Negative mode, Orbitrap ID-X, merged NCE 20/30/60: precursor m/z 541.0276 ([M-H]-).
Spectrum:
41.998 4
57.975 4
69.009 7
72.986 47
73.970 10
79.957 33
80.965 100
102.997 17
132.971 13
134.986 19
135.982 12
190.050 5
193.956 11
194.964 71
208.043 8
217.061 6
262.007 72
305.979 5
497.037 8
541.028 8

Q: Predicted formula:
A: C18H18N6O8S3
Q: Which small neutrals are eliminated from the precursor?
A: CO2 (carbon dioxide) to 497.037
Q: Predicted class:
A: Lactams / Beta lactams
Q: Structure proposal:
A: O=C(O)C1=C(CSc2nnnn2CS(=O)(=O)O)CSC2C(NC(=O)C(O)c3ccccc3)C(=O)N12
Q: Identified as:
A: Cefonicid
